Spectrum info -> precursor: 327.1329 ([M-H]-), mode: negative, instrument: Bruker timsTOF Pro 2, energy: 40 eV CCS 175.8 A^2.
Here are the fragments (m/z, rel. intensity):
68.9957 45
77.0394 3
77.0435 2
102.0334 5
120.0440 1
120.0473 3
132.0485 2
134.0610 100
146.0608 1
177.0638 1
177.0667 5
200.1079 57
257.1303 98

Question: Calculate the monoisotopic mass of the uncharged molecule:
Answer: 328.1399
Question: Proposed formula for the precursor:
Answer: C16H18F3N2O2-
Question: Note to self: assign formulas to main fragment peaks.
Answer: 257.1303 C15H17N2O2-; 200.1079 C13H14NO-; 177.0667 C9H9N2O2-; 134.0610 C8H8NO-; 68.9957 CF3-
Question: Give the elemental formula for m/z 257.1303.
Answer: C15H17N2O2-
Question: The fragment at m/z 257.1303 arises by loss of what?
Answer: CHF3
Question: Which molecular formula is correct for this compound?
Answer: C16H19F3N2O2
Question: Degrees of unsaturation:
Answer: 7
Question: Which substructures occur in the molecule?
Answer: amide; benzene ring; trifluoromethyl
Question: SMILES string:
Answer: C1CCCCC1(NC(=O)c1cccc(C(=O)NC)c1)C(F)(F)F
